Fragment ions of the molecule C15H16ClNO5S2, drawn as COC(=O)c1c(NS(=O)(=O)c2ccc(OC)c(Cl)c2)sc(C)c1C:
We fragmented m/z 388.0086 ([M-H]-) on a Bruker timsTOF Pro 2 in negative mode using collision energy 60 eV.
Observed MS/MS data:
# over 30%
111.0013, 125.9878
# 5 to 30%
141.9829
# up to 5%
141.0094, 152.0154, 204.9727
CCS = 185.3
